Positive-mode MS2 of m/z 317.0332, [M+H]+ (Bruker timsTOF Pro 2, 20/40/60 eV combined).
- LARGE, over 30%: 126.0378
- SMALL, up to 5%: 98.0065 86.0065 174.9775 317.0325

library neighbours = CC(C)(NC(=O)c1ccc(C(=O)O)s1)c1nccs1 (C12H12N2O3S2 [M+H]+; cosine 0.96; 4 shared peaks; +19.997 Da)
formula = C13H11ClF2N2OS
smiles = CC(C)(NC(=O)c1ccc(F)c(Cl)c1F)c1nccs1
name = 3-chloro-2,4-difluoro-N-[2-(1,3-thiazol-2-yl)propan-2-yl]benzamide
